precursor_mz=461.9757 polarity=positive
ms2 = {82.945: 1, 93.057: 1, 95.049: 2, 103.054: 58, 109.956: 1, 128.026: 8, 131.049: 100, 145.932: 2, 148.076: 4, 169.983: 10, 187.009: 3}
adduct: [M+H]+
formula: C18H15Cl4N3OS
smiles: c1cc(NC(=S)NC(NC(=O)C=Cc2ccccc2)C(Cl)(Cl)Cl)ccc1Cl
instrument: Orbitrap ID-X
collision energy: NCE 60
